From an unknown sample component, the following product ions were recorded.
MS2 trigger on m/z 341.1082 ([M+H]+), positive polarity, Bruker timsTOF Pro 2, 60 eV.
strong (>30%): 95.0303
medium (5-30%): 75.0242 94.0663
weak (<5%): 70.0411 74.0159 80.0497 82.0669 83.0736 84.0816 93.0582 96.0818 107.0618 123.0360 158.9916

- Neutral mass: 340.1005
- Which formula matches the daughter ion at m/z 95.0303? C6H4F+
- Signature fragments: 84.0816 = tetrahydropyridinium (piperidine type)
- Formula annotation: C14H17FN4O3S
- Translate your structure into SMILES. O=S(=O)(c1cccc(F)c1)N1CCCC(O)(Cn2ccnn2)C1
